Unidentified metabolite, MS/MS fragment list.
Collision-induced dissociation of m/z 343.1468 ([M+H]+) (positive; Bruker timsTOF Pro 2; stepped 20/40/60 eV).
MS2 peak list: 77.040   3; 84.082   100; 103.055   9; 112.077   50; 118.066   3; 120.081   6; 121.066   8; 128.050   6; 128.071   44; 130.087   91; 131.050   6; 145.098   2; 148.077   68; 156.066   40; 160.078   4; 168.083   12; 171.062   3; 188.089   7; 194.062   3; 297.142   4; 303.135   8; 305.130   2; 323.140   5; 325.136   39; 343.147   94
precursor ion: C16H21F2N2O4+
neutral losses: H2O (water) to 325.136
formula: C16H20F2N2O4
groups: carboxylic acid; urea; benzene ring; piperidine
smiles: O=C(O)C1CCCN(C(=O)NCCc2ccccc2OC(F)F)C1
